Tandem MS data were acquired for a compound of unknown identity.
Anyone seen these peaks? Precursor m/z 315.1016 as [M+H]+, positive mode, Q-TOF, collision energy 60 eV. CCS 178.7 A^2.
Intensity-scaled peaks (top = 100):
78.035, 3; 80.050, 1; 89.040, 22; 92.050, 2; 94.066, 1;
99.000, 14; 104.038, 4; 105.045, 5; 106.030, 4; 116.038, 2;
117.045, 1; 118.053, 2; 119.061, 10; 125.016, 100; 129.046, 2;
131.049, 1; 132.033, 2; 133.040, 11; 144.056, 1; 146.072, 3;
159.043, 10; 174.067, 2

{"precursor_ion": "C16H16ClN4O+", "fragments": "125.016 C7H6Cl+; 106.030 C6H4NO+; 105.045 C6H5N2+; 104.038 C6H4N2+; 89.040 C7H5+", "formula": "C16H15ClN4O", "rdbe": "11", "smiles": "Cn1cc(-c2c[nH]cc2C(=O)NCc2ccc(Cl)cc2)cn1"}
